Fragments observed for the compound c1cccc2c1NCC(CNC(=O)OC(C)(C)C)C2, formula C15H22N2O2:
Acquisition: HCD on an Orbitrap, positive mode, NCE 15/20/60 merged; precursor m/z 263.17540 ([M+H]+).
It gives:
mz	abundance
106.06458	6
117.05674	6
118.06457	25
130.06459	5
131.07239	21
146.09601	75
163.12304	50
207.11297	100
